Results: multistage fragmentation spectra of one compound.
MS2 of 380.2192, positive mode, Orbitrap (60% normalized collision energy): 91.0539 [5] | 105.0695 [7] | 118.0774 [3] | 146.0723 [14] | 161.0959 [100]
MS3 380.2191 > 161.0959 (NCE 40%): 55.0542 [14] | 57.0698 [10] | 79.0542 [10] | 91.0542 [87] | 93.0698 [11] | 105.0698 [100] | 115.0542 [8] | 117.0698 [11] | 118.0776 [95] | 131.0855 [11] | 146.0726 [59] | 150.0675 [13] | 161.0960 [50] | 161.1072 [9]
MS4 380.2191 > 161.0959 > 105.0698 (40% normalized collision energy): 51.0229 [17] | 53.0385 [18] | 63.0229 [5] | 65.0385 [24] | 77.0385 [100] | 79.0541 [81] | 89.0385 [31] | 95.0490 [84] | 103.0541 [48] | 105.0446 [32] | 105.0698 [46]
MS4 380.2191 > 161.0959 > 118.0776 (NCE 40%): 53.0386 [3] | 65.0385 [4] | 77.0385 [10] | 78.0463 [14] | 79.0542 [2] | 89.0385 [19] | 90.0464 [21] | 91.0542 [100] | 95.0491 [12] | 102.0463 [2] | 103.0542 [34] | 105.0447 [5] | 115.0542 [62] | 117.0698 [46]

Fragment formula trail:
C20H26N7O+ -(C9H13N7)-> C11H13O+ -(C3H4O)-> C8H9+
C20H26N7O+ -(C9H13N7)-> C11H13O+ -(C2H3O)-> C9H10+
adduct	[M+H]+
formula	C20H25N7O
smiles	Cn1nnc2c(N3CCN(C(=O)c4ccc(C(C)(C)C)cc4)CC3)ncnc21
